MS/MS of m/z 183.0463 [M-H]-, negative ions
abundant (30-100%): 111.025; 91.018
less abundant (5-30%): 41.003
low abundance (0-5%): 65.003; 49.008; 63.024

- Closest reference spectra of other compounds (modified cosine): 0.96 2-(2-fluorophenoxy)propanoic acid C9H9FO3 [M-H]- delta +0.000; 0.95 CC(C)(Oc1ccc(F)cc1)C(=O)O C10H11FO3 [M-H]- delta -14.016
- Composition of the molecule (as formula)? C9H9FO3
- Major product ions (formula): 111.025 C6H4FO-; 91.018 C6H3O-; 41.003 C2HO-
- Assigned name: 2-(3-fluorophenoxy)propanoic acid
- Give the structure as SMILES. CC(Oc1cccc(F)c1)C(=O)O
- Which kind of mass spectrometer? Orbitrap ID-X
- Which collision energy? 60% (normalized)
